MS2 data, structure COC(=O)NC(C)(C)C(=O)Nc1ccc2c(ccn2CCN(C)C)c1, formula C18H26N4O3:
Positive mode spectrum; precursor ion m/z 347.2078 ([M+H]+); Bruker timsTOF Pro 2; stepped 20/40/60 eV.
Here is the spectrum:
- Abundant: 72.082 [C4H10N+] 116.071 [C5H10NO2+] 204.150 [C12H18N3+]
- Less abundant: 347.208 [C18H27N4O3+]
- Low abundance: 70.066 [C4H8N+] 73.066 [C4H9O+] 84.045 [C4H6NO+] 133.077 [C8H9N2+] 144.068 [C6H10NO3+] 159.092 [C10H11N2+]
